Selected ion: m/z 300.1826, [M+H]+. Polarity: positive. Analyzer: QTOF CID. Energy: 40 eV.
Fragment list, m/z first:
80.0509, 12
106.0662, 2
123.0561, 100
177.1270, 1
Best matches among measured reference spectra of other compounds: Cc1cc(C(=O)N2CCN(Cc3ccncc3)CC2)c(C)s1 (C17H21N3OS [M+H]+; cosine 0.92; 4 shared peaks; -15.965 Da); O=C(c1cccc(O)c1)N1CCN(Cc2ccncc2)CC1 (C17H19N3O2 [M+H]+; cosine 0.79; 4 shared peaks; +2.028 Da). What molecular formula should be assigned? C16H21N5O. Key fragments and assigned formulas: 123.0561 C6H7N2O+; 80.0509 C5H6N+. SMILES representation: n1(C)cc(C(=O)N2CCN(Cc3ccncc3)CC2)c(C)n1.
